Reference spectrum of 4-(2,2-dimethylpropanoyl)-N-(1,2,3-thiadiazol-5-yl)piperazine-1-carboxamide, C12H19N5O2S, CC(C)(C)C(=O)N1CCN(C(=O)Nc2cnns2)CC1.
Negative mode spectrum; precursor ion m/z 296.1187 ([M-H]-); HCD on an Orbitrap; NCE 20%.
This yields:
strong (>30%): 268.1121 296.1183 [C12H18N5O2S-]
medium (5-30%): 41.9981 [CNO-] 70.9830 141.0124 225.1061
weak (<5%): 57.9752 97.9701 98.0066 126.0016 140.0046 167.0281
